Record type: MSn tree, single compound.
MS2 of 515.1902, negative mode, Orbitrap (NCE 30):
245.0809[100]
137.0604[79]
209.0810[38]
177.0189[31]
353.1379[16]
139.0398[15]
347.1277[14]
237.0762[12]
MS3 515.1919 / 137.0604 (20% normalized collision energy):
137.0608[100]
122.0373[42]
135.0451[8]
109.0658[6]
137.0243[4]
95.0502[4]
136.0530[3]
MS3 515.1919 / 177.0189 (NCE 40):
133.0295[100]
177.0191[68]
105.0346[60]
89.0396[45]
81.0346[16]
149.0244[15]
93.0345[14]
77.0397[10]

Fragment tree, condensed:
C27H31O10-, minus C19H22O8 gives C8H9O2-
1. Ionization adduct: [M-H]-
2. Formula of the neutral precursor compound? C27H32O10
3. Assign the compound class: Lipids and lipid-like molecules > Fatty Acyls > Eicosanoids
4. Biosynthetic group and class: Terpenoids; Triterpenoids; Limonoids
5. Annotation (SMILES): COC(=O)C(O)C1C2(C)CC3(O)C(C(=O)C2O)C24OC25CC(=O)OC(c2ccoc2)C5(C)CCC4C13C
